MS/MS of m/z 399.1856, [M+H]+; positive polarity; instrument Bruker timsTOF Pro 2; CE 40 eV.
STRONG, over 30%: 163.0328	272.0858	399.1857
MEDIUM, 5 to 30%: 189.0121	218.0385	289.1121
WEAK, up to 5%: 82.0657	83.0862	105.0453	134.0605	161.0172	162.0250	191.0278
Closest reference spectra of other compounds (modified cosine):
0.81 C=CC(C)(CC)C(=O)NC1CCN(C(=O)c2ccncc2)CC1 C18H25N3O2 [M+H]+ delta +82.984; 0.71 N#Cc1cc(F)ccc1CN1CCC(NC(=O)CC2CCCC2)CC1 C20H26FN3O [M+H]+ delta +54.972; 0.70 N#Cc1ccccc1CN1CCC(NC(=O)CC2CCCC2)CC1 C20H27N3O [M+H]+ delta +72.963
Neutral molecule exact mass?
398.1776
Determine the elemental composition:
C21H26N4O2S
Fragmentation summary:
272.0858 C14H14N3OS+, 189.0121 C9H5N2OS+, 163.0328 C8H7N2S+
Best-matching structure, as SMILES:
O=C(CC1CCCC1)NC1CCN(C(=O)c2cnc(-c3ccncc3)s2)CC1
